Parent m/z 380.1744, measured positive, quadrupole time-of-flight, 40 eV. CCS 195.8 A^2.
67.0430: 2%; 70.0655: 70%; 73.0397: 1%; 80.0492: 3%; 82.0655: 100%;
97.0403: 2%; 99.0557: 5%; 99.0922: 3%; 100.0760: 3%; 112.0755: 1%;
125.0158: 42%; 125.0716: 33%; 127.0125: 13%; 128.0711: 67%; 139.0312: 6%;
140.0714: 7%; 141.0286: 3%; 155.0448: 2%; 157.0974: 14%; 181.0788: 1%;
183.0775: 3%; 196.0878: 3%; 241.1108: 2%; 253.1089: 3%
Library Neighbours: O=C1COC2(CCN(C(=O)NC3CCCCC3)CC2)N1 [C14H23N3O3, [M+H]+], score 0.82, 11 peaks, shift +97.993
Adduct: [M+H]+
Formula: C19H26ClN3O3
Fragments: 128.0711 C6H10NO2+; 82.0655 C5H8N+; 70.0655 C4H8N+
Diagnostic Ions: 125.0158 = chlorobenzyl
Smiles: CC(C)C(CNC(=O)N1CCC2(CC1)NC(=O)CO2)c1ccc(Cl)cc1
